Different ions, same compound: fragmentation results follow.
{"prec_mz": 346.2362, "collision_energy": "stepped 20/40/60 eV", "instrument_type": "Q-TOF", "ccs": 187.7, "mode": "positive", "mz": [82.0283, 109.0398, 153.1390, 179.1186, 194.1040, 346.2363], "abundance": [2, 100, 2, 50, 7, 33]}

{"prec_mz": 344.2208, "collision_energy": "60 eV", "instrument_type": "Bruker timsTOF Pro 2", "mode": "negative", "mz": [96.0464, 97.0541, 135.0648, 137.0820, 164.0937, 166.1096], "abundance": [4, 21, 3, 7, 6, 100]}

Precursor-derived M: 345.2289 from 346.2362 as [M+H]+; 345.2281 from 344.2208 as [M-H]-.
formula	C17H27N7O
fragments	from the [M+H]+ precursor, 194.1040 C8H12N5O+, 179.1186 C10H15N2O+, 109.0398 C5H5N2O+
smiles	CCC(CC)n1ncc(C(=O)N2CCCC(c3n[nH]c(N)n3)C2)c1C
